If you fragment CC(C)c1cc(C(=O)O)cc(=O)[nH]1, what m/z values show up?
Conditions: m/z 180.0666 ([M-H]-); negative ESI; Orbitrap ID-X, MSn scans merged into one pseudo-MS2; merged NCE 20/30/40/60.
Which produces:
136.076=100; 94.030=57; 108.045=19; 41.998=14; 108.082=13; 134.061=9; 107.038=9; 180.066=6
